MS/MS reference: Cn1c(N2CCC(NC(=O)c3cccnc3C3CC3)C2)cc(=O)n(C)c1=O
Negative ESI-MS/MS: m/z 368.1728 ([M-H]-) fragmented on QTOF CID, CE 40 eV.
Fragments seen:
mz_values: [82.0302, 97.0402, 116.0505, 118.0655, 122.0593, 123.0557, 135.0548, 139.0500, 154.0612, 160.0759, 161.0721, 163.0373, 164.0455, 178.0622, 180.0767, 201.1033, 206.0928, 228.1141, 230.1283, 368.1718]
intensity_values: [2, 10, 15, 100, 2, 3, 3, 2, 36, 9, 33, 10, 3, 53, 7, 86, 7, 3, 3, 3]
ion: ["C4H4NO-", "C4H5N2O-", "C8H6N-", "C8H8N-", null, "C6H7N2O-", "C7H7N2O-", "C6H7N2O2-", "C6H8N3O2-", "C10H10NO-", "C9H9N2O-", null, "C7H6N3O2-", "C8H8N3O2-", "C8H10N3O2-", "C12H13N2O-", "C10H12N3O2-", "C13H14N3O-", "C13H16N3O-", "C19H22N5O3-"]
CCS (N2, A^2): 205.2
